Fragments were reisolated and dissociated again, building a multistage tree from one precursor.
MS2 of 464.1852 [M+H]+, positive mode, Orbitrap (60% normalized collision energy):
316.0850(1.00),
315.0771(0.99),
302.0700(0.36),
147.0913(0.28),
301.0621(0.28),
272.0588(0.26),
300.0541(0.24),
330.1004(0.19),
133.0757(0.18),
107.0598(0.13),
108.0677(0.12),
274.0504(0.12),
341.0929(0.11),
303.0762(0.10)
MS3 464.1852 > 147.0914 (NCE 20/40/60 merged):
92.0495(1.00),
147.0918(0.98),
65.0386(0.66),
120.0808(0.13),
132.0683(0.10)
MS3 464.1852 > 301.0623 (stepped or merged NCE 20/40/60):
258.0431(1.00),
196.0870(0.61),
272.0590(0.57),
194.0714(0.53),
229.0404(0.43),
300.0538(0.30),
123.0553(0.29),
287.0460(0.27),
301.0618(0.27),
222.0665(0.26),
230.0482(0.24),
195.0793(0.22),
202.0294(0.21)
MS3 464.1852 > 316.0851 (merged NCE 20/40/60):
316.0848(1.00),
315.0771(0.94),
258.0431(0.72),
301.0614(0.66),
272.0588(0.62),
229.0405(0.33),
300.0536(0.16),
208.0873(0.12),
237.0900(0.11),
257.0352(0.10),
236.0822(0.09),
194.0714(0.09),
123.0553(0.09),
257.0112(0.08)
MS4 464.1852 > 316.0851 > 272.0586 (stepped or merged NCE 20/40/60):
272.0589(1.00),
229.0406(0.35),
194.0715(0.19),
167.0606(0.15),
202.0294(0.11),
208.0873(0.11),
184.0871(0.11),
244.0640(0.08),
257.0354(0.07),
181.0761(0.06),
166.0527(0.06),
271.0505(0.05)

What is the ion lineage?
C25H27ClN5O2+ -(C16H16ClN3O2)-> C9H11N2+
C25H27ClN5O2+ -(C10H15N2)-> C15H12ClN3O2+
C25H27ClN5O2+ -(C9H12N2)-> C16H15ClN3O2+ -(C2H4O)-> C14H11ClN3O+
formula	C25H26ClN5O2
class	Azoles / Imidazoles
smiles	COc1cc(OC)c(-c2cn3ccc(N4CCC(NCc5ccncc5)C4)cc3n2)cc1Cl
